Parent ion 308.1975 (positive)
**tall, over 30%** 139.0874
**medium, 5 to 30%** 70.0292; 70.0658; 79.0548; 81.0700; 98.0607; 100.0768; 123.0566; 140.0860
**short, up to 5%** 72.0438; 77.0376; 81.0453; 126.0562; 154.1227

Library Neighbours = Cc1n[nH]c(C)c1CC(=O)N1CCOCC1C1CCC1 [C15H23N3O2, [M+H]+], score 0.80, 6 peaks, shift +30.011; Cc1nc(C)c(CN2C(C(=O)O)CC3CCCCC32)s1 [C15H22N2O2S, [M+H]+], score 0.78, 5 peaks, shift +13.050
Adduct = [M+H]+
Formula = C16H25N3O3
Fragments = 139.0874 C7H11N2O+; 98.0607 C5H8NO+; 70.0658 C4H8N+
Smiles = N1(C(=O)CN(C)c2c(C)noc2C)CCOC2CCCCC21
Instrument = Bruker timsTOF Pro 2
Collision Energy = 60 eV
Ccs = 177.1
